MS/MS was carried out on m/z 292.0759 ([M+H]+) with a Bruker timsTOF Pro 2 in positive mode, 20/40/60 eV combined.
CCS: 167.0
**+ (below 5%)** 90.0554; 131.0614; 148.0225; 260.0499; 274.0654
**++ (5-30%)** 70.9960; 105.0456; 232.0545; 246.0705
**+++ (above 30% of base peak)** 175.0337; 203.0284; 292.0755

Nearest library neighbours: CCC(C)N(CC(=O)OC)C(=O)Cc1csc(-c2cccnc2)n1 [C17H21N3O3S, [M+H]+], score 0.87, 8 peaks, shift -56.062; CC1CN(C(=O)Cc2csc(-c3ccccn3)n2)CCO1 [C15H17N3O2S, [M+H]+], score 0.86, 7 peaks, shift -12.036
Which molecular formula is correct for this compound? C13H13N3O3S
Major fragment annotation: 232.0545 C11H10N3OS+, 203.0284 C10H7N2OS+, 175.0337 C9H7N2S+
Equivalents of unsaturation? 9
Output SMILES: c1sc(-c2cccnc2)nc1CC(=O)NCC(=O)OC
